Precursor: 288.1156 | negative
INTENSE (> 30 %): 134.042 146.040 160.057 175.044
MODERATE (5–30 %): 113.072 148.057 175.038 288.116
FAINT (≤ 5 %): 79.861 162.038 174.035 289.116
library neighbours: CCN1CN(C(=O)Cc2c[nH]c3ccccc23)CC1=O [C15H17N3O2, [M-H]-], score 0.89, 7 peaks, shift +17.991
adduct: [M-H]-
formula: C15H16FN3O2
precursor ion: C15H15FN3O2-
fragments: 175.044 C10H6FNO-; 160.057 C10H7FN-; 148.057 C9H7FN-; 146.040 C9H5FN-; 134.042 C8H5FN-
rdbe: 9
smiles: CCN1CN(C(=O)Cc2c[nH]c3cc(F)ccc23)CC1=O
instrument: Bruker timsTOF Pro 2
collision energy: 40 eV
ccs: 174.3
